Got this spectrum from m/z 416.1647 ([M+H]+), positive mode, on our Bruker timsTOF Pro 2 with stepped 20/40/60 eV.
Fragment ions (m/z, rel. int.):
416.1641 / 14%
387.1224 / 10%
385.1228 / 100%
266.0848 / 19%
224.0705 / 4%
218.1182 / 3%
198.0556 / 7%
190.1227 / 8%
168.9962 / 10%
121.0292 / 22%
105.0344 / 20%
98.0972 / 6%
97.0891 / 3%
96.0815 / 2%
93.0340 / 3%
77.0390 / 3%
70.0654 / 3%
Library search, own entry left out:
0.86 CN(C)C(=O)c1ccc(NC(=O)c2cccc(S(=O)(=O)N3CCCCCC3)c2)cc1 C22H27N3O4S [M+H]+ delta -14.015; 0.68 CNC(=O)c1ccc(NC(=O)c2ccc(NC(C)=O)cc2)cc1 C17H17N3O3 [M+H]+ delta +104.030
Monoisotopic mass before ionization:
415.1566
Molecular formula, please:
C21H25N3O4S
What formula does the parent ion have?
C21H26N3O4S+
What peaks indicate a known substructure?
105.0344 = benzoyl, 77.0390 = phenyl
Title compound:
4-[3-(azepane-1-sulfonyl)benzamido]-N-methylbenzamide
Annotated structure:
CNC(=O)c1ccc(NC(=O)c2cccc(S(=O)(=O)N3CCCCCC3)c2)cc1
